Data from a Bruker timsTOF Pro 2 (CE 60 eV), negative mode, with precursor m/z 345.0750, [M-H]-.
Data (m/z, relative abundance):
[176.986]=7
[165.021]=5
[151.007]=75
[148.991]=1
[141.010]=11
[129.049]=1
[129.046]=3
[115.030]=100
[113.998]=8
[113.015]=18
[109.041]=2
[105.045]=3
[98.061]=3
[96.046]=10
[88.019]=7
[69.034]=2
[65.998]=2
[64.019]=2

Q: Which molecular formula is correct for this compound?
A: C16H15ClN4O3
Q: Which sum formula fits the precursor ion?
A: C16H14ClN4O3-
Q: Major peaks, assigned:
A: 176.986 C8H2ClN2O-, 151.007 C7H4ClN2-, 141.010 C8HN2O-, 115.030 C7H3N2-, 113.015 C7HN2-, 105.045 C6H5N2-, 96.046 C5H6NO-, 88.019 C6H2N-
Q: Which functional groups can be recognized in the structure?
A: amide, nitrile, benzene ring, aryl chloride
Q: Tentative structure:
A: Cc1noc(C)c1CN(C)C(=O)C(=O)Nc1ccc(C#N)c(Cl)c1
